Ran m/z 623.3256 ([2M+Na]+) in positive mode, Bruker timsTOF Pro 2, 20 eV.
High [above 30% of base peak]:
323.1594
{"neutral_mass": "300.1699", "formula": "C15H20N6O", "precursor_ion": "C30H40N12NaO2+", "fragments": "323.1594 C15H20N6NaO+"}
